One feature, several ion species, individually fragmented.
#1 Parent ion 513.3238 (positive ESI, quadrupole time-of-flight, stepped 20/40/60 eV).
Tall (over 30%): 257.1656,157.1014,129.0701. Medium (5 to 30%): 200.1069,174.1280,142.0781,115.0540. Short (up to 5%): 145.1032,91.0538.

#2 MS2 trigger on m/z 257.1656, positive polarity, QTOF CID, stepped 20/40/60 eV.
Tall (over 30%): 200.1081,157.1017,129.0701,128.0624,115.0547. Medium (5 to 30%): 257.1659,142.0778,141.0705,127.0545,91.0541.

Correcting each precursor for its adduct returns 256.1583 from 513.3238 as [2M+H]+, 256.1583 from 257.1656 as [M+H]+.
What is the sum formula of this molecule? C16H20N2O. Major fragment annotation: from the [M+H]+ precursor, 200.1081 C13H14NO+, 157.1017 C12H13+, 129.0701 C10H9+, 128.0624 C10H8+, 115.0547 C9H7+. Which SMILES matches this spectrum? O=C(NCC1CC12CCc1ccccc12)NC1CC1.
